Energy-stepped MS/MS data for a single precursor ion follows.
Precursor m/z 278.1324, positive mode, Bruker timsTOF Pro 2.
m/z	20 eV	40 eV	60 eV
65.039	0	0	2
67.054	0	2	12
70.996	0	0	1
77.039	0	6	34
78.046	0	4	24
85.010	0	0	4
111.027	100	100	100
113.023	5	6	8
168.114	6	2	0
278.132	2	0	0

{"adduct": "[M+H]+", "formula": "C14H19N3OS", "smiles": "Cc1noc(C2CCN(Cc3ccc(C)s3)CC2)n1"}
